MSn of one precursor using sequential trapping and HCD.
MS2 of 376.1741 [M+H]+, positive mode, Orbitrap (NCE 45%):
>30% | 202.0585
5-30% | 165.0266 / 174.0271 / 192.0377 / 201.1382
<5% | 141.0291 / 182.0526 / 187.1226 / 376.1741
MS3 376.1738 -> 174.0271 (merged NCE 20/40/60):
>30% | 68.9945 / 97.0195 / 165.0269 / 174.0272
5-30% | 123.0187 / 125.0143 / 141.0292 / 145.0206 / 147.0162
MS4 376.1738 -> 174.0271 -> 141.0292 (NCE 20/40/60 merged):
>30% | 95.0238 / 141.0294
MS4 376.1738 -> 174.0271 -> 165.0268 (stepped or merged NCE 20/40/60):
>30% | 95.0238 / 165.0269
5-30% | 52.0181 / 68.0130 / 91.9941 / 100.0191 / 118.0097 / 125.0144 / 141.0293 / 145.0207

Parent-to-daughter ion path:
C19H21F3N5+ -(C13H18N2)-> C6H3F3N3+
Candidate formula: C19H20F3N5. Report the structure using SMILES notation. CC(C)(C)c1nc2ccccc2n1C1CN(c2nccc(C(F)(F)F)n2)C1.
